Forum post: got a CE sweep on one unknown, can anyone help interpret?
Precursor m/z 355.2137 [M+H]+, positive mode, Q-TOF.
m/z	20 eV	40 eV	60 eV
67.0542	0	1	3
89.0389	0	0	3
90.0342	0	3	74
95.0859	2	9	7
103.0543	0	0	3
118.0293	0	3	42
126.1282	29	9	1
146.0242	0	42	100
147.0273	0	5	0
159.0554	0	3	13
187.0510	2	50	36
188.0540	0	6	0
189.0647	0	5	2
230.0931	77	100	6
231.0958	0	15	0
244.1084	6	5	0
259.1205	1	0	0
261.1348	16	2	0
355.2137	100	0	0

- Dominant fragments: 261.1348 C13H17N4O2+, 230.0931 C12H12N3O2+, 187.0510 C10H7N2O2+, 159.0554 C9H7N2O+, 126.1282 C8H16N+, 118.0293 C7H4NO+, 90.0342 C6H4N+
- Molecular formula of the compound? C20H26N4O2
- Elucidated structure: c1cc(-c2nnc(C)o2)ccc1C(=O)N1CCN(C)CC12CCCCC2
